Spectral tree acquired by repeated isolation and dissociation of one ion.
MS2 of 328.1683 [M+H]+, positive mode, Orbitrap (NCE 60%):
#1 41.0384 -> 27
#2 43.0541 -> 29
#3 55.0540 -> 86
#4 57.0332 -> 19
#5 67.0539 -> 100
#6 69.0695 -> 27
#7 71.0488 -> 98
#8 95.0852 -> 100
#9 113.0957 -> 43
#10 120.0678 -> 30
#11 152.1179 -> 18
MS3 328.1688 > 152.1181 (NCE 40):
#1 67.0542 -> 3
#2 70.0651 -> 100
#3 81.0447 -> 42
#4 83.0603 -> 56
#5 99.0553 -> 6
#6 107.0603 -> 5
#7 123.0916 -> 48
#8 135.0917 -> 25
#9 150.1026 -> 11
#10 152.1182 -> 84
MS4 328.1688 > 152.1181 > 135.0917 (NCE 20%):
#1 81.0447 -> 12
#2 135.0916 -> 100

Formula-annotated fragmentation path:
C15H26N3O3S+ -(C7H12O3S)-> C8H14N3+ -(H3N)-> C8H11N2+
Which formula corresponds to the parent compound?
C15H25N3O3S
Putative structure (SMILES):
O=S(=O)(CCC1CCCOC1)N1CCCC(c2ccn[nH]2)C1
What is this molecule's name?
1-[2-(oxan-3-yl)ethanesulfonyl]-3-(1H-pyrazol-5-yl)piperidine
